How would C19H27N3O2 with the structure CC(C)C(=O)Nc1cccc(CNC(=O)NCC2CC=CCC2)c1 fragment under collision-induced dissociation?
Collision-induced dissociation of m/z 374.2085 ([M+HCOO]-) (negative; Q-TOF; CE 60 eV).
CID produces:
Dominant, above 30% of base peak	191.120 [C11H15N2O-]	121.077 [C7H9N2-]
Intermediate, 5-30%	175.100 [C11H13NO-]	162.093 [C10H12NO-]	147.057 [C8H7N2O-]	92.051 [C6H6N-]
Minor, below 5%	217.100 [C12H13N2O2-]	189.102 [C11H13N2O-]
Ion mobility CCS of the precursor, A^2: 194.7
